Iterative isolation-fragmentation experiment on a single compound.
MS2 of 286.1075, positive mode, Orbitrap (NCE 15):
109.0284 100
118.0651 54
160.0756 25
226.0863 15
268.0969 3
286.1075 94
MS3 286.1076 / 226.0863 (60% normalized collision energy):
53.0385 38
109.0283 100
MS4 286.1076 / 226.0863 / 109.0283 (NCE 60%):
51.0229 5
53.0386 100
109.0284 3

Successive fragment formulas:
C16H16NO4+, minus C2H4O2 gives C14H12NO2+, minus C8H7N gives C6H5O2+
1. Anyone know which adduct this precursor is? [M+H]+
2. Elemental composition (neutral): C16H15NO4
3. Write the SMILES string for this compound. Cc1ccc(C(=O)N2CC(CC(=O)O)c3ccccc32)o1
